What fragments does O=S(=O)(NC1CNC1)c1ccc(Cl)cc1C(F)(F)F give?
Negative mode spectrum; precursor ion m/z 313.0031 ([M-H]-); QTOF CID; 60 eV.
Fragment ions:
63.9619 : 6% / 68.9945 : 20% / 77.9768 : 41% / 103.9789 : 7% / 114.0348 : 4% / 124.0160 : 6% / 124.0195 : 8% / 150.0111 : 3% / 152.9899 : 24% / 152.9948 : 7% / 172.9981 : 7% / 177.9972 : 95% / 178.9878 : 100% / 213.9754 : 19%
Collision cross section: 167.9
